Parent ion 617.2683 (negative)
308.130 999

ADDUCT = [2M-H]-
NEUTRAL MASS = 309.1376
FORMULA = C16H20FNO4
FRAGMENTS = 308.130 C16H19FNO4-
RDBE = 7
INSTRUMENT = Bruker timsTOF Pro 2
COLLISION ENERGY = 20 eV
CCS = 240.7
